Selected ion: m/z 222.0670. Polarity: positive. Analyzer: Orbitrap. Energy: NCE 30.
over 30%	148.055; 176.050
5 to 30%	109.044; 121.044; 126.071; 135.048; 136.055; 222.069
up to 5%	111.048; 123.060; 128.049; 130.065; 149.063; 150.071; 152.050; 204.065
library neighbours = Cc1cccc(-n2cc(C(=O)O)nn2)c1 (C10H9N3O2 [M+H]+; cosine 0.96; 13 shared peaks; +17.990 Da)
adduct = [M+H]+
formula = C10H8FN3O2
diagnostic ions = 109.044 = fluorobenzyl
groups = carboxylic acid, benzene ring, aryl fluoride
smiles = Cc1cc(F)cc(-n2cc(C(=O)O)nn2)c1
